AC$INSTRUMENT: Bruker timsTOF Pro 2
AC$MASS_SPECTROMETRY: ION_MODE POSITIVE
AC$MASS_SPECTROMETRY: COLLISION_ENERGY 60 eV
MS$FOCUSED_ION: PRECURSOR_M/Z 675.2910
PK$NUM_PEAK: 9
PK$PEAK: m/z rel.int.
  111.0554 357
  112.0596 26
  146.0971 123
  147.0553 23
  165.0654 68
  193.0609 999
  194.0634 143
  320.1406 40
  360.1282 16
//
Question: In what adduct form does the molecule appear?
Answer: [2M+H]+
Question: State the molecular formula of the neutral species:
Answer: C19H19N3O3
Question: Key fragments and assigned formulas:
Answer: 320.1406 C19H18N3O2+, 193.0609 C9H9N2O3+, 165.0654 C8H9N2O2+, 146.0971 C10H12N+, 111.0554 C5H7N2O+
Question: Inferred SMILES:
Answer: O=C(Nc1cnccc1O)C1CC(=O)N(c2ccc3c(c2)CCC3)C1
